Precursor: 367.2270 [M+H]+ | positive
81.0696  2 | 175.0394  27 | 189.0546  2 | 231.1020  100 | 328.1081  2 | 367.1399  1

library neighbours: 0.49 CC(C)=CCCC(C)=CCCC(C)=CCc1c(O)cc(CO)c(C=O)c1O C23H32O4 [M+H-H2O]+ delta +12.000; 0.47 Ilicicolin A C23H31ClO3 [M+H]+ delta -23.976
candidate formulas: C24H30O3 (+0.6 ppm), C14H28F2N6O3 (+1.7 ppm), C18H36Cl2N2O (-2.0 ppm), C19H31ClN4O (+3.0 ppm), C19H30F4O2 (+4.2 ppm); 17 CHNOPSFCl formulas within 5 ppm
formula: C24H30O3
np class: Shikimates and Phenylpropanoids > Coumarins > Simple coumarins
smiles: O=c1ccc2ccc(OCC=C(C)CCC=C(C)C)c(CC=C(C)C)c2o1
name: O-geranylosthenol
reported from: Casimiroa greggii
instrument: Orbitrap ID-X
collision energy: NCE 15
